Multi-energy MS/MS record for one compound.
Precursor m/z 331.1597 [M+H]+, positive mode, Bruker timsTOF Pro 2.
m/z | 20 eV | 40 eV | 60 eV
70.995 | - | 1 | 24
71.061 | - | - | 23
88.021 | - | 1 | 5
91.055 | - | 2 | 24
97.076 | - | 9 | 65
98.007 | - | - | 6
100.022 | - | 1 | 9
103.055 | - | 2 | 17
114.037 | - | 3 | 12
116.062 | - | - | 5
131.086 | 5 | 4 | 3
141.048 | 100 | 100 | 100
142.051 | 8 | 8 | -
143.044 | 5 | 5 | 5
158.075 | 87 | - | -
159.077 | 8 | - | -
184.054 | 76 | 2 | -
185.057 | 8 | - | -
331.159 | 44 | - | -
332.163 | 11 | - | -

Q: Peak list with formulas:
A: 184.054 C7H10N3OS+; 158.075 C6H12N3S+; 141.048 C6H9N2S+; 103.055 C8H7+; 97.076 C5H9N2+; 91.055 C7H7+; 71.061 C3H7N2+
Q: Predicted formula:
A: C17H22N4OS
Q: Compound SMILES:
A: CN(C)c1nc(CNC(=O)NCC2(c3ccccc3)CC2)cs1
